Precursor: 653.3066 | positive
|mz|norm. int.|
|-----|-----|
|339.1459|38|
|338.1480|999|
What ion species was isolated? [2M+Na]+
Neutral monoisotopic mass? 315.1583
Top-ranked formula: C17H21N3O3
Write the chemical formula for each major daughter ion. 338.1480 C17H21N3NaO3+
Instrument: Bruker timsTOF Pro 2
CE: 20 eV
Collision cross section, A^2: 238.4
